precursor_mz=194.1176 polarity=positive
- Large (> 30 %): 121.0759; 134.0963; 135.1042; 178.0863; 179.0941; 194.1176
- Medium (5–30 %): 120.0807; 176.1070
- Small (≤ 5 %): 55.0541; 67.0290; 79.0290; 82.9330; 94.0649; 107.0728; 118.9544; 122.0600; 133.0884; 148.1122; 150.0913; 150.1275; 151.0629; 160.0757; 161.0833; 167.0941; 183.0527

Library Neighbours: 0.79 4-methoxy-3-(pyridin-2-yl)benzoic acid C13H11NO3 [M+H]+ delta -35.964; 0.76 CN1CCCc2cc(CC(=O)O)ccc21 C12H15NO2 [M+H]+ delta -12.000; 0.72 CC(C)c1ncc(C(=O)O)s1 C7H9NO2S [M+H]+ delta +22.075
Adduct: [M+H]+
Candidate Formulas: C11H15NO2 (+0.2 ppm), C6H16ClN5 (+4.7 ppm)
Formula: C11H15NO2
Fragments: 179.0941 C10H13NO2+, 178.0863 C10H12NO2+, 134.0963 C9H12N+
Neutral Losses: CH3 (a methyl radical) to 179.0941
Groups: carboxylic acid, pyridine
Smiles: CCc1nc(C(C)C)ccc1C(=O)O
Instrument: Orbitrap ID-X
Collision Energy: NCE 45
